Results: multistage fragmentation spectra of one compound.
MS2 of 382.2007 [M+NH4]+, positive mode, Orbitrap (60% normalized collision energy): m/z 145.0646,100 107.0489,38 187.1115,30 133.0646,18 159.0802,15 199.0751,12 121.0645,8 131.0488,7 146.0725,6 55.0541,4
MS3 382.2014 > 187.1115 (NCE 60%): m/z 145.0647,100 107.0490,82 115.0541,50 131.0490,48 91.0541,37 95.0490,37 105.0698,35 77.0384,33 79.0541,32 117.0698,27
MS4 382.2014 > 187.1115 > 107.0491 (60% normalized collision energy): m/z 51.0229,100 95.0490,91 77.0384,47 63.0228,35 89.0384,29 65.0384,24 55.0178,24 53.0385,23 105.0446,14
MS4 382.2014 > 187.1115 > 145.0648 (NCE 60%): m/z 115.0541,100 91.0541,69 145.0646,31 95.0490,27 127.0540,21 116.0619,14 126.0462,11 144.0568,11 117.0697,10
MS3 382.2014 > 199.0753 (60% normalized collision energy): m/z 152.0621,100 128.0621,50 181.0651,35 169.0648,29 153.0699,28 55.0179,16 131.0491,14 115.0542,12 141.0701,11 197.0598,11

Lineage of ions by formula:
C23H28NO4+ -(C10H13NO3)-> C13H15O+ -(C6H8)-> C7H7O+
C23H28NO4+ -(C10H13NO3)-> C13H15O+ -(C3H6)-> C10H9O+
C23H28NO4+ -(C10H17NO2)-> C13H11O2+
Q: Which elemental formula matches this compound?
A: C23H24O4
Q: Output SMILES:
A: CC(=O)Oc1ccc(C(=C2CCCCC2)c2ccc(OC(C)=O)cc2)cc1
Q: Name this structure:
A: cyclofenil
